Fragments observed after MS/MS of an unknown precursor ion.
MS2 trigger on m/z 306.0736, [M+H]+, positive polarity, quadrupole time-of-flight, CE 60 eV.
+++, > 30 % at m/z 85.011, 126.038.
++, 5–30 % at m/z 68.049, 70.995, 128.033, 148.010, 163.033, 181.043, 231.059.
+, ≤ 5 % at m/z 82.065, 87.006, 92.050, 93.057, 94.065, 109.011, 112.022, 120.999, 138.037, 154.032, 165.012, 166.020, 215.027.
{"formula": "C14H15N3OS2", "groups": "thiophene; thiazole; pyrimidine", "smiles": "CCc1cc2c(=O)n(Cc3sc(C)nc3C)cnc2s1", "name": "3-[(2,4-dimethyl-1,3-thiazol-5-yl)methyl]-6-ethyl-3H,4H-thieno[2,3-d]pyrimidin-4-one"}
